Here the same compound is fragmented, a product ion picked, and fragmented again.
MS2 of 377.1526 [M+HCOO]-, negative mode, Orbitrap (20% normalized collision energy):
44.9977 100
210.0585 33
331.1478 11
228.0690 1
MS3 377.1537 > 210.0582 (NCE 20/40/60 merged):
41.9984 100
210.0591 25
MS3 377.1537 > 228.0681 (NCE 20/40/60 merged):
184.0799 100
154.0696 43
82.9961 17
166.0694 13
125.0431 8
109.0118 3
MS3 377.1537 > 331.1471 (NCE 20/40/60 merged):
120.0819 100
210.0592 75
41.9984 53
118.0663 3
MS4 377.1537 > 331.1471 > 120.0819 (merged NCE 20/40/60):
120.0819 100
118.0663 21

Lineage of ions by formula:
C19H25N2O4S- -(C9H13NO2)-> C10H12NO2S-
C19H25N2O4S- -(CH2O2)-> C18H23N2O2S- -(C10H13NO2S)-> C8H10N-
FORMULA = C18H24N2O2S
SMILES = Cc1ccc(NC(=O)NCCC(CCO)c2cccs2)cc1C
